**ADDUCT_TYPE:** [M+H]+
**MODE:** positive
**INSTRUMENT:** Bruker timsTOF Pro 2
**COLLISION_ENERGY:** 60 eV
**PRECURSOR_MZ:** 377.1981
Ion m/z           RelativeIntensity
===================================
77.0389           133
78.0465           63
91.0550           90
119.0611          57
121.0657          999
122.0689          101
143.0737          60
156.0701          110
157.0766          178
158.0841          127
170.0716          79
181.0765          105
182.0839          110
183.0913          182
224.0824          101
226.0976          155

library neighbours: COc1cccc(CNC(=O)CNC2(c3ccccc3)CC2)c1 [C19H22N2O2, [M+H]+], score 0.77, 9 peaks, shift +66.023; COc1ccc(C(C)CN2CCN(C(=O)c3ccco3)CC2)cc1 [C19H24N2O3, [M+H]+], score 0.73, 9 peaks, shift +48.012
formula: C22H24N4O2
precursor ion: C22H25N4O2+
groups: methoxy; urea; benzene ring; pyrazole
smiles: COc1ccc(CN(C)C(=O)Nc2c3c(nn2-c2ccccc2)CCC3)cc1
